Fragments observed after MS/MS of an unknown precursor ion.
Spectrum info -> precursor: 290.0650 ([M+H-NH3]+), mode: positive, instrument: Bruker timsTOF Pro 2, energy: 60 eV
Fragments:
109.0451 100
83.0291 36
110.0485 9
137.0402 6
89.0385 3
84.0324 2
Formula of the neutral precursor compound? C15H15FN2O2S
Canonical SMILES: Cc1ccc(F)cc1C(=O)Nc1sc(C)c(C)c1C(N)=O
